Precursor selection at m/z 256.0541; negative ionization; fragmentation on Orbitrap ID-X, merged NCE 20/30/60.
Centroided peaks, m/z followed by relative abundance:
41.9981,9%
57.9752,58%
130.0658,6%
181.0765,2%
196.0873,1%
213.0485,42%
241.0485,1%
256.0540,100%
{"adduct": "[M-H]-", "formula": "C13H11N3OS", "name": "PKG drug G1", "smiles": "CC1=Nc2ccccc2C1=Cc1[nH]c(=S)[nH]c1O"}
